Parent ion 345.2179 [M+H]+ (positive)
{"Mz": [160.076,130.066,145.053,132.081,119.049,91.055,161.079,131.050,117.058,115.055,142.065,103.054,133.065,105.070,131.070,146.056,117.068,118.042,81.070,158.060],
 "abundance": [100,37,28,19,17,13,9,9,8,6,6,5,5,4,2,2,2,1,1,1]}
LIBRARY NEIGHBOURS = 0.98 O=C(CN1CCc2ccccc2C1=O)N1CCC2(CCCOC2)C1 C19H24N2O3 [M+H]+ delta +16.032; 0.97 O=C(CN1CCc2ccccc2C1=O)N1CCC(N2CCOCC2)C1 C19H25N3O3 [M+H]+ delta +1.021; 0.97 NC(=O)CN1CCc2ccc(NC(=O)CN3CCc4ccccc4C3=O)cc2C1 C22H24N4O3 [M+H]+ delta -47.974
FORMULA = C20H28N2O3
FRAGMENTS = 160.076 C10H10NO+, 145.053 C9H7NO+, 130.066 C9H8N+
RDBE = 8
SMILES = CCC1(CC)C(NC(=O)CN2CCc3ccccc3C2=O)CC1OC
NAME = N-(2,2-diethyl-3-methoxycyclobutyl)-2-(1-oxo-1,2,3,4-tetrahydroisoquinolin-2-yl)acetamide
INSTRUMENT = Bruker timsTOF Pro 2
COLLISION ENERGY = 60 eV
CCS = 265.0
